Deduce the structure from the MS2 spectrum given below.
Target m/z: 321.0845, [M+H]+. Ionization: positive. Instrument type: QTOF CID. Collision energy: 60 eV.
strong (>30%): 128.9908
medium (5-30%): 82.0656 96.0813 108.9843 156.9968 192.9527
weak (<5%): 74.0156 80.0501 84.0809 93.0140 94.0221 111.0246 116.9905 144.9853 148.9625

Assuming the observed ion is [M+H]+, M is 321.0845 - 1.0073 = 320.0772 Da.
Of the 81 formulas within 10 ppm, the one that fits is C13H18ClFN2O2S (+3.3 ppm, RDBE 5).
How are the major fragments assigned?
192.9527 C6H3ClFO2S+, loss of C7H16N2
128.9908 C6H3ClF+, loss of C7H16N2O2S
108.9843 C6H2Cl+, loss of C7H17FN2O2S
96.0813 C6H10N+, loss of C7H9ClFNO2S
82.0656 C5H8N+, loss of C8H11ClFNO2S
Fragment-to-structure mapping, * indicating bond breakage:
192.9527 *S(=O)(=O)c1cc(F)ccc1Cl
128.9908 *c1cc(F)ccc1Cl
108.9843 *c1ccc(Cl)c(*)c1
96.0813 *CC1CCCN(*)C1
Our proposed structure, CNCC1CCCN(S(=O)(=O)c2cc(F)ccc2Cl)C1, matches the formula C13H18ClFN2O2S.
